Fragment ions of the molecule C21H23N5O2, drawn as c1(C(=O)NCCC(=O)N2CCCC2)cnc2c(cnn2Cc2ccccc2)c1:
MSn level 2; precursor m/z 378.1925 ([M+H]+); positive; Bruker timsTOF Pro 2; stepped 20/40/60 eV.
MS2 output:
Dominant (over 30%): 378.194 [C21H24N5O2+],236.083 [C14H10N3O+],91.055 [C7H7+]
Intermediate (5 to 30%): 307.120 [C17H15N4O2+],126.092 [C7H12NO+],72.082 [C4H10N+]
CCS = 204.2
